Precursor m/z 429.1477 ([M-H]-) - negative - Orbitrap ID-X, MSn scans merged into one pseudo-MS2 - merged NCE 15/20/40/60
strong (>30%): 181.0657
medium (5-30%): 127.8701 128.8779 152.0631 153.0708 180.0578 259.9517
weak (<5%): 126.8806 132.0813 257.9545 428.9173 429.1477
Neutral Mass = 430.1562
Precursor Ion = C22H25N2O5S-
Fragments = 181.0657 C13H9O-; 180.0578 C13H8O-; 153.0708 C12H9-; 152.0631 C12H8-
Formula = C22H26N2O5S
Rdbe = 11
Groups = amide, methoxy, sulfonamide, benzene ring, piperidine
Smiles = COC1(CNC(=O)C2c3ccccc3Oc3ccccc32)CCN(S(C)(=O)=O)CC1
